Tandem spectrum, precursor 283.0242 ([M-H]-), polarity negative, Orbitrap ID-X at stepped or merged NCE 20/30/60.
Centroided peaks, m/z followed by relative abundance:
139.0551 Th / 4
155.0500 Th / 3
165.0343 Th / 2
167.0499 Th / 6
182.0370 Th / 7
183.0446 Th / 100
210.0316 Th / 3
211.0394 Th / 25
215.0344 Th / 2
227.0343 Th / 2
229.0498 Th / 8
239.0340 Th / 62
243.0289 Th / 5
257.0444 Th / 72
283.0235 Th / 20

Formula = C15H8O6
Class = Anthracenecarboxylic acids and derivatives
Smiles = c1cc(O)c2c(c1)C(=O)c1cc(C(=O)O)cc(O)c1C2=O
Name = Rhein
